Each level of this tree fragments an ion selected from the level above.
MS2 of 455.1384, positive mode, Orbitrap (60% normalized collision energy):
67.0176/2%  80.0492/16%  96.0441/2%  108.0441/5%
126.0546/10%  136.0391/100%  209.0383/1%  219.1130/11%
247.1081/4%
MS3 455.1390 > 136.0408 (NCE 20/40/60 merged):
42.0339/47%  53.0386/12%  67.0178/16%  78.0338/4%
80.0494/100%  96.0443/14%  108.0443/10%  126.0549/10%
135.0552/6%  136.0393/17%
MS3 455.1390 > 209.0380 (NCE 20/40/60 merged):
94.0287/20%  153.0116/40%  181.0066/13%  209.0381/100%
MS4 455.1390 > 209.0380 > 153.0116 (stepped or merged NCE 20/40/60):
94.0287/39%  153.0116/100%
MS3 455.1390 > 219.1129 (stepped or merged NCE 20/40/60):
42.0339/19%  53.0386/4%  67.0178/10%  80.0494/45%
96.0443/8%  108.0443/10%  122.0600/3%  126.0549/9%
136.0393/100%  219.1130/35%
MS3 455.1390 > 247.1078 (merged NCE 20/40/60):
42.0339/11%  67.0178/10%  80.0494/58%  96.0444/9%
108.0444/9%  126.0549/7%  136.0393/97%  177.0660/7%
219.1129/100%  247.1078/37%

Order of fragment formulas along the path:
C22H23N4O5S+ -(C13H14N2O3)-> C9H9N2O2S+ -(C3H4O)-> C6H5N2OS+
C22H23N4O5S+ -(C10H8N2O3S)-> C12H15N2O2+
C22H23N4O5S+ -(C9H8N2O2S)-> C13H15N2O3+
By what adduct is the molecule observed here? [M+H]+. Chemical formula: C22H22N4O5S. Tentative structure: c1c2c(cc3sc(NC(=O)C4CCCCN4C(=O)c4ccn(C)c(=O)c4)nc13)OCCO2.
